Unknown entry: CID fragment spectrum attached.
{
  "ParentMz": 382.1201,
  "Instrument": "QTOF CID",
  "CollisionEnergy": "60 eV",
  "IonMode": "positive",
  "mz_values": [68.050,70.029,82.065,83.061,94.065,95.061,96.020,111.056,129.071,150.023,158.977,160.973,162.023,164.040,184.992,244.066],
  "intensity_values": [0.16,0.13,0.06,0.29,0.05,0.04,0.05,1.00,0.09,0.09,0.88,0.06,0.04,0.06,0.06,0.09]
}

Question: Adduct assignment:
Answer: [M+H]+
Question: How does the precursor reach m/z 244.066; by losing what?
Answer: C5H6N4O
Question: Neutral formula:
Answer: C17H21Cl2N5O
Question: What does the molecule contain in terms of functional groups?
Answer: amide; primary amine; benzene ring; piperidine; aryl chloride
Question: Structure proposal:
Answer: NCCn1cc(C(=O)N2CCC(Cc3cc(Cl)ccc3Cl)CC2)nn1
